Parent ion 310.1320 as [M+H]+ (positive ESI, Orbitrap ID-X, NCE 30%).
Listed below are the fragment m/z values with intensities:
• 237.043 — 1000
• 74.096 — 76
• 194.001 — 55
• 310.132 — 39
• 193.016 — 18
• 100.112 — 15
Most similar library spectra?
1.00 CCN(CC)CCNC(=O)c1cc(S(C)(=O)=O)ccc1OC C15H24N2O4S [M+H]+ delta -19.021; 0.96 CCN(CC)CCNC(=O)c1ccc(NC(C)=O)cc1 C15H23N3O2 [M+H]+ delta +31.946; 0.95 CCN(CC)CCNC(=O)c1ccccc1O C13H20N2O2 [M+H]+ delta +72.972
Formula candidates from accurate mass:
C12H23NO6S (+0.4 ppm), C15H20ClN3O2 (+1.0 ppm), C11H21FN3O4P (-2.1 ppm), C13H25ClNO3P (-4.3 ppm); 17 CHNOPSFCl formulas within 5 ppm
Molecular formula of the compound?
C15H20ClN3O2
Identify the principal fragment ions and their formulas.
237.043 C11H10ClN2O2+, 194.001 C9H5ClNO2+, 74.096 C4H12N+
Mass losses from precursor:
C4H11N (diethylamine) to 237.043
Report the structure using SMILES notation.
CCN(CC)CCNC(=O)c1cc(C#N)c(Cl)cc1OC
